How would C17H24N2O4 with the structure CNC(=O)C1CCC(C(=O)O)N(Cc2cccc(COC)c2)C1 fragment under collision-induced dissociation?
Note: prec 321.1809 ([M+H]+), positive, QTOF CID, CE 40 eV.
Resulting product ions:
medium [5–30 %]: 77.0390, 79.0549, 103.0547, 135.0809
tall [> 30 %]: 105.0701
Collision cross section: 174.9
